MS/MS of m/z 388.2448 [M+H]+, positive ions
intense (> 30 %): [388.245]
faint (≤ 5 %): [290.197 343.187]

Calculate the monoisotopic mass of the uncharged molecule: 387.2383
Which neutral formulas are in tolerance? C16H33ClF3N5 (-0.3 ppm), C24H31F2NO (+0.4 ppm), C19H29N7O2 (-1.9 ppm), C21H32F3NO2 (-2.6 ppm), C27H30FN (+3.3 ppm); 21 CHNOPSFCl formulas within 5 ppm
Which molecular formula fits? C19H29N7O2
MS2 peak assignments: 343.187 C17H23N6O2+, 290.197 C15H24N5O+
Losses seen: C2H7N (dimethylamine or ethylamine) to 343.187
SMILES: CCc1noc(CN(C)C(=O)c2nc(C)c(C)c(N3CCC(N(C)C)C3)n2)n1
MS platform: Orbitrap ID-X
Which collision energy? NCE 20
